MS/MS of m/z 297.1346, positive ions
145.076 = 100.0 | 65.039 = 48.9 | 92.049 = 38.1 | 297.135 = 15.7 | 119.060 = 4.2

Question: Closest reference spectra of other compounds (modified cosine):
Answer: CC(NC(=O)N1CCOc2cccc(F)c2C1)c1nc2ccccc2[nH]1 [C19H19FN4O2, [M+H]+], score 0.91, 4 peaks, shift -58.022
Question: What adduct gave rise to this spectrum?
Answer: [M+H]+
Question: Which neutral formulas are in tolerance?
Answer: C16H16N4O2 (0.0 ppm), C13H25FO2S2 (-2.3 ppm), C15H20O6 (+4.5 ppm); 15 CHNOPSFCl formulas within 5 ppm
Question: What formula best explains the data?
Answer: C16H16N4O2
Question: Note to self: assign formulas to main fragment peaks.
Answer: 145.076 C9H9N2+, 119.060 C7H7N2+, 92.049 C6H6N+
Question: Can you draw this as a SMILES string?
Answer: CC(NC(=O)c1cc(C2CC2)on1)c1nc2ccccc2[nH]1
Question: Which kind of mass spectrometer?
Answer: Orbitrap ID-X, MSn scans merged into one pseudo-MS2
Question: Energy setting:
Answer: NCE 20/30/40/60 merged
